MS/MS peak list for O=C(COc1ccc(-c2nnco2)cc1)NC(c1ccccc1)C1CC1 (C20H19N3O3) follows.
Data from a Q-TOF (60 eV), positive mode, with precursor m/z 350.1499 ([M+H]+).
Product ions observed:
65.039 3 C5H5+
91.055 100 C7H7+
93.034 10 C6H5O+
103.055 4 C8H7+
115.055 12 C9H7+
116.062 23 C9H8+
120.045 3 C7H6NO+
121.029 82
127.055 2 C10H7+
128.062 4 C10H8+
129.070 15 C10H9+
131.086 40 C10H11+
163.050 11 C8H7N2O2+
Collision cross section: 187.5
